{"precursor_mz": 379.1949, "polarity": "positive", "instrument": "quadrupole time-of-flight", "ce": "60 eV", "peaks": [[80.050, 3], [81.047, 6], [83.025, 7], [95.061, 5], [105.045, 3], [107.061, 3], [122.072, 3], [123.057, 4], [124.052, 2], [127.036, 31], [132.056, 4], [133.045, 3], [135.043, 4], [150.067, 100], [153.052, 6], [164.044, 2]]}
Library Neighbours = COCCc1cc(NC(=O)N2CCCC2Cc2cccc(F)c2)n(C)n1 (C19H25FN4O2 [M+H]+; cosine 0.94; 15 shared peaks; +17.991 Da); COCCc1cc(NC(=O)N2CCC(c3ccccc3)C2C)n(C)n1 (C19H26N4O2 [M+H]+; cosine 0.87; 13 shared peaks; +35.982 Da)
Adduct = [M+H]+
Neutral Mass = 378.1867
Candidate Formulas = C19H24F2N4O2 (+2.4 ppm), C14H30F3N2O4P (-5.0 ppm), C22H31FS2 (+6.6 ppm), C18H26N4O5 (-7.1 ppm); 72 CHNOPSFCl formulas within 10 ppm
Formula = C19H24F2N4O2
Precursor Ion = C19H25F2N4O2+
Smiles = COCCc1cc(NC(=O)N2CCCC(c3cc(F)ccc3F)C2)n(C)n1
